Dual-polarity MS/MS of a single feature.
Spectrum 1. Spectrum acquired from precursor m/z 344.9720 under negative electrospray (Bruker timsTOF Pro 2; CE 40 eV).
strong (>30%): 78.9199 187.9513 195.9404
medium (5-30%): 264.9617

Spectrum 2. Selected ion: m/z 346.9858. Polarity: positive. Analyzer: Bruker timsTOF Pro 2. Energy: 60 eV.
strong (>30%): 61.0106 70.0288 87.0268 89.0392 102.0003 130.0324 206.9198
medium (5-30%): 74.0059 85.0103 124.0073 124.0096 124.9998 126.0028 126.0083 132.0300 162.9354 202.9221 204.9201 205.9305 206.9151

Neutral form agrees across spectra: 345.9793 from 344.9720 as [M-H]-; 345.9785 from 346.9858 as [M+H]+.
Q: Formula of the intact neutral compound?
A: C12H12BrFN2O2S
Q: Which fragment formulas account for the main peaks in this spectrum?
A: from the [M-H]- precursor, 264.9617 C10H6BrN2O2-, 195.9404 C7H3BrNO-, 187.9513 C6H4BrFN-, 78.9199 Br-
Q: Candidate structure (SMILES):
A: O=C(Nc1cc(Br)ccc1F)C(=O)N1CCSCC1
